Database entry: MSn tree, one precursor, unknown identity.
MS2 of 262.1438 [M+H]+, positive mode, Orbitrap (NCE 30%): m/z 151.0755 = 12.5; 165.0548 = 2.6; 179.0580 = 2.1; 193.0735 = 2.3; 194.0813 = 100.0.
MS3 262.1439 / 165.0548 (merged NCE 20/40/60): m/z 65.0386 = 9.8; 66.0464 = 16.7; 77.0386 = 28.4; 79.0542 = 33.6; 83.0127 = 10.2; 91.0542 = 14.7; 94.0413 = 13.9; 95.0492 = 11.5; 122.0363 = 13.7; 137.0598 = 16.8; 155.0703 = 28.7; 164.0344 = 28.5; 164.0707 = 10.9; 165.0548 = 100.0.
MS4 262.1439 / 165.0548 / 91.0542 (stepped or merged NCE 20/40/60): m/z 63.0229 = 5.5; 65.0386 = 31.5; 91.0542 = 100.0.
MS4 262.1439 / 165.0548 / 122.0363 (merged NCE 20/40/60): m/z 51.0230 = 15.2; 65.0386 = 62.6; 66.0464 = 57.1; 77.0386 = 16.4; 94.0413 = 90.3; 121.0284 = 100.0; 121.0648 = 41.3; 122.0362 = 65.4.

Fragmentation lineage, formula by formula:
C15H20NO3+, minus C6H11N gives C9H9O3+, minus C2H2O3 gives C7H7+
C15H20NO3+, minus C6H11N gives C9H9O3+, minus C2H3O gives C7H6O2+
- Anyone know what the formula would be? C15H19NO3
- Class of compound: Isoindolines
- Structure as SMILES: COc1c(C)c(OCC=C(C)C)cc2c1CNC2=O
- What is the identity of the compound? Zinnimidine
- Exam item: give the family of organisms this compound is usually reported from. Pleosporaceae
